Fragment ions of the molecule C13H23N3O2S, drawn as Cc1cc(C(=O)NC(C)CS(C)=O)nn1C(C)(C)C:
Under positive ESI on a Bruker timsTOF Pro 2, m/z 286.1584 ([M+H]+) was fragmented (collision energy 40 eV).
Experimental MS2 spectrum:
<peaks>
104.053 | 6
108.056 | 100
109.040 | 65
166.098 | 39
</peaks>
CCS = 168.2
